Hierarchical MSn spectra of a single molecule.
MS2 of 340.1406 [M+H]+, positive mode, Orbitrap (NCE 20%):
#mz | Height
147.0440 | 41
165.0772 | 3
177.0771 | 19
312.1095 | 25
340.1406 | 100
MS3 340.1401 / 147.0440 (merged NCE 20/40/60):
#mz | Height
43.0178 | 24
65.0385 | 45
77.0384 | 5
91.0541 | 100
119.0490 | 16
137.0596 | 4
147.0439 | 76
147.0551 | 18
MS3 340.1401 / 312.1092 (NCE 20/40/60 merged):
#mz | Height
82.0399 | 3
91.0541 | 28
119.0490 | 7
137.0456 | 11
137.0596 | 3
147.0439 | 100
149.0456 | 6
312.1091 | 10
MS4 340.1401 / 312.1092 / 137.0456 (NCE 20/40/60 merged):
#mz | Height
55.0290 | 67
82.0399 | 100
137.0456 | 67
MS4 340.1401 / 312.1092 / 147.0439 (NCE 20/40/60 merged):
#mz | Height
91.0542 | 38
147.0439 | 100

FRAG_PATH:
C17H18N5O3+, minus C8H11N5O gives C9H7O2+
C17H18N5O3+, minus C2H4 gives C15H14N5O3+, minus C10H9NO2 gives C5H5N4O+
C17H18N5O3+, minus C2H4 gives C15H14N5O3+, minus C6H7N5O gives C9H7O2+
1. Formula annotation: C17H17N5O3
2. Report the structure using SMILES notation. CCOc1nccn2c(CNC(=O)c3ccc(C(C)=O)cc3)nnc12
